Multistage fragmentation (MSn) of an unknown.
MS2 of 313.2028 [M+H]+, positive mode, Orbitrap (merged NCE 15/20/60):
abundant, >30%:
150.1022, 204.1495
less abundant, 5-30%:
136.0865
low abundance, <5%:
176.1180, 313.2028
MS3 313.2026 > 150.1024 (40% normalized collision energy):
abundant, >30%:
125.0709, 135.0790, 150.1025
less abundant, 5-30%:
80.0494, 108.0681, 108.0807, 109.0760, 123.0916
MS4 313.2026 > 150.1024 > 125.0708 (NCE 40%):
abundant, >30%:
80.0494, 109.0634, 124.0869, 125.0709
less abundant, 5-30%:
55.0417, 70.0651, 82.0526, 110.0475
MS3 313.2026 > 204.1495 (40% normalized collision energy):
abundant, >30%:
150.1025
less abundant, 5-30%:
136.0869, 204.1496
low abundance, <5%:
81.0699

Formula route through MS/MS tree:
C18H25N4O+ -(C10H13NO)-> C8H12N3+
C18H25N4O+ -(C6H7NO)-> C12H18N3+
Question: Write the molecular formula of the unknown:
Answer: C18H24N4O
Question: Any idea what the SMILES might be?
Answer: CCc1cnc(N2CCCC(COc3ccnc(C)c3)C2)nc1
